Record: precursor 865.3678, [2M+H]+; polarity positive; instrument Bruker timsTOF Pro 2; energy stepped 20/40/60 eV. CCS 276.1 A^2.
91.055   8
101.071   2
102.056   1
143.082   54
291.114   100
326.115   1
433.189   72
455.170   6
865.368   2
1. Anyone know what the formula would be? C24H24N4O4
2. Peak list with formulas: 291.114 C18H15N2O2+; 143.082 C6H11N2O2+; 91.055 C7H7+
3. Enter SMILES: CC(=O)N1CC(NC(=O)C23CCC(=O)N2c2ccccc2C(=O)N3Cc2ccccc2)C1
4. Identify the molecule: N-(1-acetylazetidin-3-yl)-4-benzyl-1,5-dioxo-1H,2H,3H,3aH,4H,5H-pyrrolo[1,2-a]quinazoline-3a-carboxamide
